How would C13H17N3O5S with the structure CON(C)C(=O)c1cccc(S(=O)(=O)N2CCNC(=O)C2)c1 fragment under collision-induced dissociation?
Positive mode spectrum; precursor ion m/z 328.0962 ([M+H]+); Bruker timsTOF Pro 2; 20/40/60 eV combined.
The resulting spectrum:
71.061;2 = C3H7N2+
76.031;6 = C6H4+
77.039;14 = C6H5+
92.026;2
93.034;4
99.056;9 = C4H7N2O+
104.026;11
105.034;42 = C7H5O+
120.021;5
121.029;14
168.996;27 = C7H5O3S+
267.044;100 = C11H11N2O4S+
269.041;6
285.055;3 = C11H13N2O5S+
300.101;3 = C12H18N3O4S+
328.097;23 = C13H18N3O5S+
CCS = 166.8
